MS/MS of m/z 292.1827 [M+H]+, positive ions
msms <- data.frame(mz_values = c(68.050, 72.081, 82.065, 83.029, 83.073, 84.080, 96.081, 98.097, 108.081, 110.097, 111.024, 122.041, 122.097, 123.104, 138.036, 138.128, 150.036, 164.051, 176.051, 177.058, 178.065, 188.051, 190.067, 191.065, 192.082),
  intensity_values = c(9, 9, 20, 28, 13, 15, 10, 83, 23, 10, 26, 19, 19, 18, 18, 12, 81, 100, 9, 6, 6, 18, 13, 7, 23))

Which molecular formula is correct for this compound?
C16H22FN3O
Diagnostic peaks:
84.080 = tetrahydropyridinium (piperidine type)
Degrees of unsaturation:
7
In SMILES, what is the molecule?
CC(C)(N)CN1CCCC(c2nc3ccc(F)cc3o2)C1
Instrument:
Bruker timsTOF Pro 2
Which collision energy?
60 eV
CCS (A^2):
166.2
